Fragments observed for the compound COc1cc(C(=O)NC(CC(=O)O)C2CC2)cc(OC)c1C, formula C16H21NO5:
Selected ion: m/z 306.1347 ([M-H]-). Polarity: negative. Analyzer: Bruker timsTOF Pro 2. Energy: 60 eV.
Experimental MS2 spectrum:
high, above 30% of base peak: m/z 136.053
mid, 5-30%: m/z 77.040 / 121.030
CCS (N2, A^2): 181.4
